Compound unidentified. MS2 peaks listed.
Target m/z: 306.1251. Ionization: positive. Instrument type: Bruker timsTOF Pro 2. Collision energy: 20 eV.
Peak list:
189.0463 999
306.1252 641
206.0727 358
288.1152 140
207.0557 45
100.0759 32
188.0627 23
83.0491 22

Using [M+H]+, the arithmetic 306.1251 - 1.0073 gives 305.1178 Da for M.
Only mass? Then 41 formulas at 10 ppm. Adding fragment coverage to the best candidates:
C15H16FN3O3 +0.8 ppm, 97%
C16H20NO3P -0.8 ppm, 100%
C18H15N3O2 +4.6 ppm, 100%
Same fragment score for C15H16FN3O3 and C18H15N3O2; reported formula C15H16FN3O3 (error +0.8 ppm, RDBE 9).
Fragment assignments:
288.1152 C15H15FN3O2+, loss of water (H2O)
207.0557 C13H7N2O+, loss of C2H10FNO2
206.0727 C10H9FN3O+, loss of C5H8O2
189.0463 C10H6FN2O+, loss of C5H11NO2
100.0759 C5H10NO+, loss of C10H7FN2O2
Substructures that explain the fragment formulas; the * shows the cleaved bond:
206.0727 *NC(=O)c1cc(-c2ccccc2F)n[nH]1
189.0463 *C(=O)c1cc(-c2ccccc2F)n[nH]1
What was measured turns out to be O=C(NC1CC(O)C(O)C1)c1cc(-c2ccccc2F)n[nH]1, i.e. C15H16FN3O3.
